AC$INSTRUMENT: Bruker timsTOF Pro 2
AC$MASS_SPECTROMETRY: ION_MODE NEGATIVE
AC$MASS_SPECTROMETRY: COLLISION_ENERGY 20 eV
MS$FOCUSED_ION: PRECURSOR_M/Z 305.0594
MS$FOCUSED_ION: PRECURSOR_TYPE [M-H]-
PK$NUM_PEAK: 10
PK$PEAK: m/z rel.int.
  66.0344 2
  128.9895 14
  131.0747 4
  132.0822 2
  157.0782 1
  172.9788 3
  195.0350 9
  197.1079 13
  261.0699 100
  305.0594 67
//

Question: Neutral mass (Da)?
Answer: 306.0674
Question: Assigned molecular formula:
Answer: C14H14N2O4S
Question: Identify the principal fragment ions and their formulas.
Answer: 261.0699 C13H13N2O2S-, 195.0350 C9H9NO2S-, 172.9788 C5H3NO4S-, 131.0747 C9H9N-, 128.9895 C4H3NO2S-
Question: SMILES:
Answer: O=C(O)c1cc(S(=O)(=O)Nc2ccc3c(c2)CCC3)c[nH]1
